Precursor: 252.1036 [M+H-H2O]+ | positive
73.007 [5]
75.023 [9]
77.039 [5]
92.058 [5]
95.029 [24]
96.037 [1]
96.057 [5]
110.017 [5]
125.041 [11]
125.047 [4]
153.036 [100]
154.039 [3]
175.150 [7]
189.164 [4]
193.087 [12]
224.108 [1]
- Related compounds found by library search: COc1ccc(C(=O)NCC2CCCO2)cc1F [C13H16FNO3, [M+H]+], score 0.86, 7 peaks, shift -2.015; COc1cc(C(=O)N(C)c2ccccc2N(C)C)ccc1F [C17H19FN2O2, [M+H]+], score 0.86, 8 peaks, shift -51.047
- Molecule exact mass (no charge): 269.1063
- Formulas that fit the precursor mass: C13H16FNO4 (+2.1 ppm), C8H17ClFN5O2 (+5.2 ppm), C14H17F2NS (+7.1 ppm), C13H17ClFN3 (-9.7 ppm); 19 CHNOPSFCl formulas within 10 ppm
- Which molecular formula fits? C13H16FNO4
- Assign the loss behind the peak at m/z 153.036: C5H9NO
- Compound: 3-[(4-fluoro-3-methoxyphenyl)formamido]-2,2-dimethylpropanoic acid
- Elucidated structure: COc1cc(C(=O)NCC(C)(C)C(=O)O)ccc1F
- Which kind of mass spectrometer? Bruker timsTOF Pro 2
- Energy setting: 20/40/60 eV combined
- CCS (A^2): 162.4
